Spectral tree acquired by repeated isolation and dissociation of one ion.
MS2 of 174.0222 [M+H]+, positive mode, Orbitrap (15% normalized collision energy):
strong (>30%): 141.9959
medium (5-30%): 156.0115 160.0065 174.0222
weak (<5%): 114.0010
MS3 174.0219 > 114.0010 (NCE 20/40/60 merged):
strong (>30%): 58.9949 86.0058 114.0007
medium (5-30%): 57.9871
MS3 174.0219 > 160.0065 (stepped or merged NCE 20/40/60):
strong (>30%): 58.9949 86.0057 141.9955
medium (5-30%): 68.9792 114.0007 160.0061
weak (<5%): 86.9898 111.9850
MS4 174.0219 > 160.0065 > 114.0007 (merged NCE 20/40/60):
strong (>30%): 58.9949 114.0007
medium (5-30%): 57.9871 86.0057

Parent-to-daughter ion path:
C6H8NO3S+ -(C2H4O2)-> C4H4NOS+
C6H8NO3S+ -(CH2)-> C5H6NO3S+ -(CH2O2)-> C4H4NOS+
{"formula": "C6H7NO3S", "smiles": "COCc1ncsc1C(=O)O"}
